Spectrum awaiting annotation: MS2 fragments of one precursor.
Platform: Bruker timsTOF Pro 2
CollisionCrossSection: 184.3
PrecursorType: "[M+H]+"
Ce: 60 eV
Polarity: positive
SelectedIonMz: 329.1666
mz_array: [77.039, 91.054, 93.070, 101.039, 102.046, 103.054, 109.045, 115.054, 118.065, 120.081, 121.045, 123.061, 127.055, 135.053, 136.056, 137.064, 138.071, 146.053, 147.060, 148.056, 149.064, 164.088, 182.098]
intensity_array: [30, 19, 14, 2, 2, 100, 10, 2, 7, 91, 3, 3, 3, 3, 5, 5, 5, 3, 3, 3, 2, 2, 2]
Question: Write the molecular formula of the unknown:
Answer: C19H21FN2O2
Question: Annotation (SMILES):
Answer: NC(Cc1ccccc1)C(=O)N1CCOC(c2cccc(F)c2)C1
